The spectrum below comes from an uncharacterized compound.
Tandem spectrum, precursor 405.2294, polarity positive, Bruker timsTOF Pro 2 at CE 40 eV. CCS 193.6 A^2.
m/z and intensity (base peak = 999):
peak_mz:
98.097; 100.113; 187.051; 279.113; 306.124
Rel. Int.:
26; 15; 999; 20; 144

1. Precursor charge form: [M+H]+
2. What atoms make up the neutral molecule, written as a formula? C24H28N4O2
3. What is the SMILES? Cc1nnc(-c2ccc(C(=O)NCc3ccc(CN4CCCCCC4)cc3)cc2)o1
